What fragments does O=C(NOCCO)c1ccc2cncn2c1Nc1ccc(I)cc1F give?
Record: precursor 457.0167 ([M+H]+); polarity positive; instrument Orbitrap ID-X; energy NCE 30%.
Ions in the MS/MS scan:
120.056 / 0.03
148.050 / 0.41 "C7H6N3O+"
159.043 / 0.04 "C8H5N3O+"
253.065 / 1.00
379.969 / 0.06 "C14H8FIN3O+"
